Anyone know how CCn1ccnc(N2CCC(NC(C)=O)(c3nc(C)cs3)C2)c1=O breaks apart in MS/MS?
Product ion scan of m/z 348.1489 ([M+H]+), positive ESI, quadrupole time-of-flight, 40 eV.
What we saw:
| m/z | rel. int. |
|---|---|
| 100.022 | 13 |
| 140.053 | 8 |
| 150.038 | 37 |
| 151.045 | 21 |
| 152.083 | 15 |
| 162.067 | 16 |
| 190.098 | 40 |
| 244.054 | 11 |
| 261.081 | 33 |
| 289.112 | 100 |
| 291.110 | 8 |
Collision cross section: 177.5
